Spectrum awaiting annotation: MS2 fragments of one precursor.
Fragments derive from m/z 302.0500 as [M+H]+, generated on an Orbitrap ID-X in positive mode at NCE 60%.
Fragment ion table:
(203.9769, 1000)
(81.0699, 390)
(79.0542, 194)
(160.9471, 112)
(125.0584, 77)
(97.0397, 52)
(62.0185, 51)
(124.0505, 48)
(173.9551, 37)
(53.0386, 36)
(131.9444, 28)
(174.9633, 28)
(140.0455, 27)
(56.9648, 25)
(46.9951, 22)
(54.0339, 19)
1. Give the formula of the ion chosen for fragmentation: C11H17BrN3O2+
2. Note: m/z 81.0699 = C6H9+
3. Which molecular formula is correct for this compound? C11H16BrN3O2
4. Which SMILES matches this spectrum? Cn1ncc(NC2CCC(O)CC2)c(Br)c1=O
